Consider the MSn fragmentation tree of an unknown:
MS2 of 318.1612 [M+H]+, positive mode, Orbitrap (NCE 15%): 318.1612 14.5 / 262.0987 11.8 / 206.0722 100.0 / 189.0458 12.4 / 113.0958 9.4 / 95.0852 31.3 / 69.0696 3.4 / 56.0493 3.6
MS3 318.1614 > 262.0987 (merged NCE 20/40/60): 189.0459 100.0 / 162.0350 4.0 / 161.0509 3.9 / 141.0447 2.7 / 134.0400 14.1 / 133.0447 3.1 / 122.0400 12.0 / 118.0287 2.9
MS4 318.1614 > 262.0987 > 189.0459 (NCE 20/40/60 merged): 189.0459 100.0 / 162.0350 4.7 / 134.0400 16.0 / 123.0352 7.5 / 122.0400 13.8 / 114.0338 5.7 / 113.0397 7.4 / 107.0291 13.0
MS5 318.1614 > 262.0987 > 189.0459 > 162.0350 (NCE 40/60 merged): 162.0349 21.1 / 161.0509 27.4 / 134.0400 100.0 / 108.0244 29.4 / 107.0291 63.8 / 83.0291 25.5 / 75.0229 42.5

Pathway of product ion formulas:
C17H21FN3O2+ -(C4H8)-> C13H13FN3O2+ -(C3H7NO)-> C10H6FN2O+ -(CHN)-> C9H5FNO+
1. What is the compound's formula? C17H20FN3O2
2. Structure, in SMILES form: CC1(C)CC(NC(=O)c2cnn(-c3ccccc3F)c2)CCO1
